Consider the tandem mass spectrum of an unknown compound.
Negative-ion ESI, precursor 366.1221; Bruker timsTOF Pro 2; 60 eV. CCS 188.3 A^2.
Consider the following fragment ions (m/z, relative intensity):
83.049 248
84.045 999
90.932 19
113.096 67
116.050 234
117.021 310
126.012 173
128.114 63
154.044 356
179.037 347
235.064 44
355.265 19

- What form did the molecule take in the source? [M+HCOO]-
- Neutral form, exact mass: 321.1244
- What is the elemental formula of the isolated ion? C17H21ClN3O4-
- Write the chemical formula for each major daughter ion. 179.037 C9H8ClN2-; 154.044 C8H9ClN-; 84.045 C4H6NO-
- Write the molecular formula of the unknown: C16H20ClN3O2
- SMILES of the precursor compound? CCNc1ccc(Cl)cc1C(=O)N1CC(NC(=O)C2CC2)C1
